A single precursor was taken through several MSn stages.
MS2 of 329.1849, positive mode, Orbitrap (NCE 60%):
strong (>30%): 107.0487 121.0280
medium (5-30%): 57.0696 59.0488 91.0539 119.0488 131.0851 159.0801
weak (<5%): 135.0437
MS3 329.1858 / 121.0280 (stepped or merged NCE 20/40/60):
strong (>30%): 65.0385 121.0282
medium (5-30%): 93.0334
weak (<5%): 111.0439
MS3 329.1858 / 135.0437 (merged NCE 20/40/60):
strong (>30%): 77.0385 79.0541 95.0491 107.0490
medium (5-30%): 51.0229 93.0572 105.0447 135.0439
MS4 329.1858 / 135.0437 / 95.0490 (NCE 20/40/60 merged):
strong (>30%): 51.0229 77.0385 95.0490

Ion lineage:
C19H25N2O3+, minus C12H20N2O gives C7H5O2+
C19H25N2O3+, minus C11H18N2O gives C8H7O2+, minus C2O gives C6H7O+
Ionization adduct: [M+H]+. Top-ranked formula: C19H24N2O3. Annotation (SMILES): c12c(noc1NC(=O)c1ccccc1OCCCC)CCC(C)C2.
